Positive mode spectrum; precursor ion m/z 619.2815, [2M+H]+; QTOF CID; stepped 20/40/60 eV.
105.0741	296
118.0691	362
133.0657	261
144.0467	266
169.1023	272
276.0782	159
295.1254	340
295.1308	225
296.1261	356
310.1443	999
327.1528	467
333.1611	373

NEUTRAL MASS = 309.1365
FORMULA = C19H19NO3
FRAGMENTS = 144.0467 C9H6NO+, 133.0657 C9H9O+
SMILES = CCc1ccccc1C(=O)N1CCc2cccc(C(=O)O)c2C1
